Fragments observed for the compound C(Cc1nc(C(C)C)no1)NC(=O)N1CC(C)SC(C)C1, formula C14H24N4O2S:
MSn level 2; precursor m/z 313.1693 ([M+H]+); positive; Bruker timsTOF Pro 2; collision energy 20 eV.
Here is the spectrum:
81.0703 (0.03), 98.0243 (0.03), 115.0581 (0.26), 132.0849 (1.00), 139.0872 (0.11)
140.0462 (0.11), 158.0640 (0.95), 175.0906 (0.06), 182.0928 (0.93), 313.1695 (0.54)
Ion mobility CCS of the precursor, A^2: 175.1
